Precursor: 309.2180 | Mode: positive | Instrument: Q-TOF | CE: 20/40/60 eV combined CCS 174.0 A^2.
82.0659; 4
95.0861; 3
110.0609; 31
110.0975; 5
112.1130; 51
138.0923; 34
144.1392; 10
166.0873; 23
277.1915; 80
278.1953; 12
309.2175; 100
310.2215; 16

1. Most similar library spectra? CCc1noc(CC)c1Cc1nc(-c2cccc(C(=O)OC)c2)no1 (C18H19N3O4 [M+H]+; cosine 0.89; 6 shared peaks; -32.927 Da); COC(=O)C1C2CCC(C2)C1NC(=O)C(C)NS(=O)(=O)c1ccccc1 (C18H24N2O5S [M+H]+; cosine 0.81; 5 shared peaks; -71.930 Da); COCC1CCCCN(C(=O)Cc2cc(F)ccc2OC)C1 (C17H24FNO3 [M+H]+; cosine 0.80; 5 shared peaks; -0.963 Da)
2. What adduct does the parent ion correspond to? [M+H]+
3. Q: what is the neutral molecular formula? C17H28N2O3
4. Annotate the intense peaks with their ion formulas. 277.1915 C16H25N2O2+, 166.0873 C9H12NO2+, 138.0923 C8H12NO+, 112.1130 C7H14N+, 110.0609 C6H8NO+
5. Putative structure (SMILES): CCc1noc(CC)c1CC(=O)N1CCCCC(COC)C1
